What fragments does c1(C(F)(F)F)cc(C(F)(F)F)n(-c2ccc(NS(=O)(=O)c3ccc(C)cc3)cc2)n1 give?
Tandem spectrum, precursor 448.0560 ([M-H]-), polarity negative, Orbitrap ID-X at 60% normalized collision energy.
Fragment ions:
m/z	height
63.9620	42
155.0168	100
198.0409	20
203.0044	27
224.0437	32
267.0226	52
293.0378	23
